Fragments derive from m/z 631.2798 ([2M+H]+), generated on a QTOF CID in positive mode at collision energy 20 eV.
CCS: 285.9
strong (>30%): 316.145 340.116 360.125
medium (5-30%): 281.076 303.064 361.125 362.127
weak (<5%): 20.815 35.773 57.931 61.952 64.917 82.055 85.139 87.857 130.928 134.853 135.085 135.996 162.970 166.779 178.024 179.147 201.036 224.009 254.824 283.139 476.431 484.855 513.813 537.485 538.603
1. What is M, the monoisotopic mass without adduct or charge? 315.1365
2. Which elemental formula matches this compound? C12H21N5O3S
3. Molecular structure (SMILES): CCNC(=O)N1CCC(NS(=O)(=O)c2cn(C)c(C)n2)C1
